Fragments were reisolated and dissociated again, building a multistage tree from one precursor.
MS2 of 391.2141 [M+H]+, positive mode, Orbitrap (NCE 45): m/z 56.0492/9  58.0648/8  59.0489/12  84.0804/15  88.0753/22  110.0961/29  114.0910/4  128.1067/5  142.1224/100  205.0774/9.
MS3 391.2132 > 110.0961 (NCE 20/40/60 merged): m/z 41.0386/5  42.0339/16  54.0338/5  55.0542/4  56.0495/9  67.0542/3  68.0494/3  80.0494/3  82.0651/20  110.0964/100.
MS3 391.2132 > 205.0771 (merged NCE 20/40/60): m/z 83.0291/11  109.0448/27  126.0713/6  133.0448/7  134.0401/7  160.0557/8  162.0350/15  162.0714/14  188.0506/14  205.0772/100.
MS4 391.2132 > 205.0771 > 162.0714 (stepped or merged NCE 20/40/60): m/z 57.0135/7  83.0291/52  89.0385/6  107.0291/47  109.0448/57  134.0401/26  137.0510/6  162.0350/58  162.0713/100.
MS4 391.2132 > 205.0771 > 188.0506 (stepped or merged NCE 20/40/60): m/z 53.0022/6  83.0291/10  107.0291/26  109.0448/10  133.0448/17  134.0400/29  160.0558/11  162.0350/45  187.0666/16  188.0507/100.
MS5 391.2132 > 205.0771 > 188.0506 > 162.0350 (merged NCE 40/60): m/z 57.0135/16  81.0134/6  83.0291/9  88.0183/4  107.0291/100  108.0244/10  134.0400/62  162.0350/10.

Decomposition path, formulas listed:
C20H28FN4O3+ -(C13H16FN3O3)-> C7H12N+
C20H28FN4O3+ -(C9H18N2O2)-> C11H10FN2O+ -(CHNO)-> C10H9FN+
C20H28FN4O3+ -(C9H18N2O2)-> C11H10FN2O+ -(H3N)-> C11H7FNO+ -(C2H2)-> C9H5FNO+
Q: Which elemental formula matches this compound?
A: C20H27FN4O3
Q: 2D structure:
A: COCCN1CCCC1CNC(=O)CCc1nc(-c2ccc(C)c(F)c2)no1
